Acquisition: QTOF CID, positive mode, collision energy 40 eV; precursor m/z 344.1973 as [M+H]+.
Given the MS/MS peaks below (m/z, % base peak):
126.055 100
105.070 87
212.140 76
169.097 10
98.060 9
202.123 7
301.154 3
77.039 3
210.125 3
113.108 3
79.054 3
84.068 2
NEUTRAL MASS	343.1896
PRECURSOR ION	C19H26N3O3+
FRAGMENTS	212.140 C10H18N3O2+; 126.055 C6H8NO2+; 105.070 C8H9+
DIAGNOSTIC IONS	77.039 = phenyl
FORMULA	C19H25N3O3
RDBE	9
GROUPS	amide; imide; tertiary amine; benzene ring; piperazine
SMILES	C(CN1CCN(C(=O)Cc2ccccc2C)CC1)N1C(=O)CCC1=O
NAME	1-(2-{4-[2-(2-methylphenyl)acetyl]piperazin-1-yl}ethyl)pyrrolidine-2,5-dione
